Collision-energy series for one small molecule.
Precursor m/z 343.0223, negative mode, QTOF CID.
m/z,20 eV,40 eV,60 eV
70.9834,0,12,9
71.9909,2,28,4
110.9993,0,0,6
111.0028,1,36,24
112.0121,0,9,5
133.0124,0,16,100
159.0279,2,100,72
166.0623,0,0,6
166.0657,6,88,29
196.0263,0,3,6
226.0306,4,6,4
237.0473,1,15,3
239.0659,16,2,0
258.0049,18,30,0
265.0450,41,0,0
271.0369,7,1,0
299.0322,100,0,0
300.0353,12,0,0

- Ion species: [M-H]-
- Fragment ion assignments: 299.0322 C15H11N2OS2-, 159.0279 C10H7S-, 111.0028 C4H3N2S-
- Formula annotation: C16H12N2O3S2
- Structural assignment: O=C(O)c1csc(CNC(=O)c2sccc2-c2ccccc2)n1
